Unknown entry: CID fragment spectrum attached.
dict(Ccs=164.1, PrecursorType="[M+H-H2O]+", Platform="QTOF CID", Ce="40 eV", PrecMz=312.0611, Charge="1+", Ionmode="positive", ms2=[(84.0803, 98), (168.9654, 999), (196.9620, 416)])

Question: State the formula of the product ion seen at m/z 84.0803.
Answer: C5H10N+
Question: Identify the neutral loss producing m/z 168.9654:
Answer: C7H13NO2
Question: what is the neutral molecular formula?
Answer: C14H20BrNO3
Question: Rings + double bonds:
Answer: 5
Question: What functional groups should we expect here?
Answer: amide, alcohol, methoxy, benzene ring, aryl bromide
Question: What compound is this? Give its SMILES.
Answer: COCCC(C)(O)CNC(=O)c1ccc(Br)c(C)c1
